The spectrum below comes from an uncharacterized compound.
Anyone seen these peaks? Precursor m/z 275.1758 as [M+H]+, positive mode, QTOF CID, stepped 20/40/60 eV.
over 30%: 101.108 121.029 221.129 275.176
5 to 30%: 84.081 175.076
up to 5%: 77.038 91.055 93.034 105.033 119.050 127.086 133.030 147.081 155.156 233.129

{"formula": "C16H22N2O2", "groups": "amide; primary amine; benzene ring; pyrrolidine", "smiles": "NCC1CCN(C(=O)c2ccccc2OCC2CC2)C1"}
